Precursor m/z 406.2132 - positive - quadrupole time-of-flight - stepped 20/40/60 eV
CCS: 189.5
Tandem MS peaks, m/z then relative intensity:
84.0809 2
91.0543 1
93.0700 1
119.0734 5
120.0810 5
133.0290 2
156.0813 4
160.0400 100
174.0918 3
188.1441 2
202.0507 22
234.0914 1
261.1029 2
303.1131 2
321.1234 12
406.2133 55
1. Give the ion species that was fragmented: [M+H]+
2. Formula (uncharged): C24H27N3O3
3. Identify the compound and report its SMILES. O=C(CCN1C(=O)c2ccccc2C1=O)NCc1ccc(CN2CCCCC2)cc1
